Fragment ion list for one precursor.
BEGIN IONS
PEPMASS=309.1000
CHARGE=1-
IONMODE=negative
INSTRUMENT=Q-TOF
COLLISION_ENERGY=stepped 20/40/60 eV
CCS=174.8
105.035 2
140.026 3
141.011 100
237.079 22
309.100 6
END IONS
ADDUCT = [M-H]-
FORMULA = C15H19ClN2O3
SMILES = c1(Cl)ccc(OC(C)C(=O)NC2CCC(=O)NC2)c(C)c1
